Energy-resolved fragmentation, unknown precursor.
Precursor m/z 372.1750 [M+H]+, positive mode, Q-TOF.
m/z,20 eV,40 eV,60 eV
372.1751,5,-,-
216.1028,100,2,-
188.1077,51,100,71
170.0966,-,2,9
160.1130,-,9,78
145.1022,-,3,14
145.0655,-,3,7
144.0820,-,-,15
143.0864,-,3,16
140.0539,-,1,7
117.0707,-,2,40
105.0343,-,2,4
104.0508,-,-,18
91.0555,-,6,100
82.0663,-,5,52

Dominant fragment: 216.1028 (C13H14NO2+) at low energy, 91.0555 (C7H7+) at high energy.
1. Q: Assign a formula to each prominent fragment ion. 216.1028 C13H14NO2+; 188.1077 C12H14NO+; 160.1130 C11H14N+; 145.1022 C11H13+; 144.0820 C10H10N+; 143.0864 C11H11+; 117.0707 C9H9+; 104.0508 C7H6N+
2. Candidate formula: C20H25N3O2S
3. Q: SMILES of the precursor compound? c1(C)csc(C(CC)NC(=O)C(c2ccccc2)N2CCCCC2=O)n1
